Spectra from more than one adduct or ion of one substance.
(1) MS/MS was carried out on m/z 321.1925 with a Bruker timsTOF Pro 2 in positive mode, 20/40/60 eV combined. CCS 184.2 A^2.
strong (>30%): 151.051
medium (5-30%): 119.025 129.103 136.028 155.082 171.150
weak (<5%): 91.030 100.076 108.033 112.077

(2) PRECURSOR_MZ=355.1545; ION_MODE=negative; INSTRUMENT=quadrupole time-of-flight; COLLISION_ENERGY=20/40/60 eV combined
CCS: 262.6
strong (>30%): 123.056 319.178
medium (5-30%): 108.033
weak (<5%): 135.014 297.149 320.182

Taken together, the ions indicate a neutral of 320.1852 from 321.1925 as [M+H]+; 320.1851 from 355.1545 as [M+Cl]-.
Formula: C16H24N4O3
Fragments: from the [M+Cl]- precursor, 319.178 C16H23N4O3-; 123.056 C6H7N2O-
Name: N-(2-methoxypyridin-4-yl)-2-methyl-4-(morpholin-4-yl)pyrrolidine-1-carboxamide
Smiles: COc1cc(NC(=O)N2CC(N3CCOCC3)CC2C)ccn1
